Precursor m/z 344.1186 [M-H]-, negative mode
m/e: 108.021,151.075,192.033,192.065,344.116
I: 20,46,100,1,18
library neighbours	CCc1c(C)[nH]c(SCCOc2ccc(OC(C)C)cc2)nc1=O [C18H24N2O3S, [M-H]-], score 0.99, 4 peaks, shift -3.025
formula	C16H19N5O2S
smiles	C(C)COc1ccc(OCCSc2nc3ncnc(N)c3[nH]2)cc1
instrument	Orbitrap ID-X
collision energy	NCE 15%
